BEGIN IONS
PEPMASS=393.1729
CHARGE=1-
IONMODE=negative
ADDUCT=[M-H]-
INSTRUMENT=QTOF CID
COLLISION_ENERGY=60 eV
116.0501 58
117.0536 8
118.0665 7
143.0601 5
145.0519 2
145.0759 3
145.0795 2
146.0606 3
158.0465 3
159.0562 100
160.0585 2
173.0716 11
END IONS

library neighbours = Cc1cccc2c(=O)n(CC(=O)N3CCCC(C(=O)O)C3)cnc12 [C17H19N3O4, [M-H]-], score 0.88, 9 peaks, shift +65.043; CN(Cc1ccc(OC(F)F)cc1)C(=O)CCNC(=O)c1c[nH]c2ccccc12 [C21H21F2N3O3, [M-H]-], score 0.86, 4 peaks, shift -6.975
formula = C22H23FN4O2
fragments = 173.0716 C10H9N2O-; 159.0562 C9H7N2O-; 145.0759 C9H9N2-; 143.0601 C9H7N2-; 118.0665 C8H8N-; 116.0501 C8H6N-
smiles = Cc1cccc2c(=O)n(CC(=O)NCC3CCN(c4ccc(F)cc4)C3)cnc12
name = N-{[1-(4-fluorophenyl)pyrrolidin-3-yl]methyl}-2-(8-methyl-4-oxo-3,4-dihydroquinazolin-3-yl)acetamide
